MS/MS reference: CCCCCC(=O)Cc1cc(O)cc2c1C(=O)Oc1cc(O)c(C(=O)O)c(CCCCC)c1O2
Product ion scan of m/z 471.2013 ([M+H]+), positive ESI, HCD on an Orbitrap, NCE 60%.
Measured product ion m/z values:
major:
71.0852 [C5H11+] 121.0280 [C7H5O2+] 123.0438 [C7H7O2+] 150.0310 [C8H6O3+] 203.0704 [C12H11O3+] 249.1124 [C14H17O4+] 312.0995 [C18H16O5+] 313.1074 [C18H17O5+]
